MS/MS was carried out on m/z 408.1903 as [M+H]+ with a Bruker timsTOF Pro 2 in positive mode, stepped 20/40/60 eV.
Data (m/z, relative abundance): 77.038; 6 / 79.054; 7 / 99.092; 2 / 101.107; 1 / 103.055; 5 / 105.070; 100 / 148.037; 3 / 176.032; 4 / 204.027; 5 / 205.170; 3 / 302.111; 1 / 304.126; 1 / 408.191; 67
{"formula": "C21H24F3N3O2", "smiles": "Cc1ccc(CN2CCCN(C(=O)Cn3cccc(C(F)(F)F)c3=O)CC2)cc1"}
